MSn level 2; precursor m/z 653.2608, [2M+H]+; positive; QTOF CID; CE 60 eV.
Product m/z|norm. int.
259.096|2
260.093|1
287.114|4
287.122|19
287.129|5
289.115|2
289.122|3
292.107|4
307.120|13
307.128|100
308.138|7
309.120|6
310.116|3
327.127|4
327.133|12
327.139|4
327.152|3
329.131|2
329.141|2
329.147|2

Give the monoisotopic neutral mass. 326.1264. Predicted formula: C16H20F2N2OS. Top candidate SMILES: C1(F)(F)CCCC(c2nc3sc(C(C)(C)C)cc3c(=O)[nH]2)C1.
